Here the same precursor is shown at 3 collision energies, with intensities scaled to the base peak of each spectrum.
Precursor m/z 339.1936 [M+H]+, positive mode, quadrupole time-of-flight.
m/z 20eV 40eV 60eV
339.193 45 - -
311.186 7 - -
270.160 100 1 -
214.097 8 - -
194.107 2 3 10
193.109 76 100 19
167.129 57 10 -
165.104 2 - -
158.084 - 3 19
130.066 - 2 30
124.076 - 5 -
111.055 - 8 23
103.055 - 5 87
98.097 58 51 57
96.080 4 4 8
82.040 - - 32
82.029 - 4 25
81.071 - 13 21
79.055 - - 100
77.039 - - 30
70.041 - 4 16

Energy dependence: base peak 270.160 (C16H20N3O+) at low CE -> 79.055 (C6H7+) at high CE.
- Which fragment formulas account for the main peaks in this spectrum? 270.160 C16H20N3O+; 193.109 C9H13N4O+; 167.129 C8H15N4+; 158.084 C10H10N2+; 130.066 C9H8N+; 111.055 C5H7N2O+; 103.055 C8H7+; 98.097 C6H12N+
- Give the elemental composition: C18H22N6O
- Which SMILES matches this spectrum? N#Cc1cccc(CCNC(=O)N2CCCC(Cn3ccnn3)C2)c1
- Best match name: N-[2-(3-cyanophenyl)ethyl]-3-[(1H-1,2,3-triazol-1-yl)methyl]piperidine-1-carboxamide
